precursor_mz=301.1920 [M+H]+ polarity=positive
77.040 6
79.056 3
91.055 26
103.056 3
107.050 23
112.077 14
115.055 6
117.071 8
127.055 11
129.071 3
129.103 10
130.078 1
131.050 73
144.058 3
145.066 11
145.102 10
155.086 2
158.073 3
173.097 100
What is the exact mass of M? 300.1838. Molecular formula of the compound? C18H24N2O2. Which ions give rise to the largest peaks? 173.097 C12H13O+, 145.066 C10H9O+, 131.050 C9H7O+, 129.103 C6H13N2O+, 127.055 C10H7+, 112.077 C6H10NO+, 107.050 C7H7O+, 91.055 C7H7+. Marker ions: 91.055 = benzyl/tropylium; 77.040 = phenyl. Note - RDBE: 8. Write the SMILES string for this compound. O=C(NCCNC1CC2(CCC2)Oc2ccccc21)C1CC1. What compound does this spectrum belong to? N-[2-({3,4-dihydrospiro[1-benzopyran-2,1'-cyclobutan]-4-yl}amino)ethyl]cyclopropanecarboxamide. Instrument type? Bruker timsTOF Pro 2. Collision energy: stepped 20/40/60 eV. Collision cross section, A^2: 175.2.
